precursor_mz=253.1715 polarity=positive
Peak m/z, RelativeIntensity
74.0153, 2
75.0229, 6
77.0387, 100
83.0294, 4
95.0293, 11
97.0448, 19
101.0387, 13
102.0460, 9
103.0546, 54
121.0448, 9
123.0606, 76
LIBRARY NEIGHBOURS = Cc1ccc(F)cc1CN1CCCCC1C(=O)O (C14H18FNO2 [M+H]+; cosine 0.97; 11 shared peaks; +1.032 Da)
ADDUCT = [M+H]+
FORMULA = C14H21FN2O
FRAGMENTS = 123.0606 C8H8F+, 103.0546 C8H7+, 101.0387 C8H5+, 97.0448 C6H6F+, 77.0387 C6H5+
SMILES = Cc1ccc(F)cc1CNC(C(N)=O)C(C)(C)C
INSTRUMENT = Bruker timsTOF Pro 2
COLLISION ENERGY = 60 eV
CCS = 158.5
